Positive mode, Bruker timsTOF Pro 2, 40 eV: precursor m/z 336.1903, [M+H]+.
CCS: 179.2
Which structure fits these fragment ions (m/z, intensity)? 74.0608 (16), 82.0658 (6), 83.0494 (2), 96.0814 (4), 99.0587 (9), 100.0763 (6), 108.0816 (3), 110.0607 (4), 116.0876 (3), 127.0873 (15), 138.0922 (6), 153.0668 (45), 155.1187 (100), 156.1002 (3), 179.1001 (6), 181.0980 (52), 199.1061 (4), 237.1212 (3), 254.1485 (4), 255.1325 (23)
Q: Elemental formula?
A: C15H24F3N3O2
Q: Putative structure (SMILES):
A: CCC(C)C(NC(=O)N1CC(NC(=O)C2CCC2)C1)C(F)(F)F
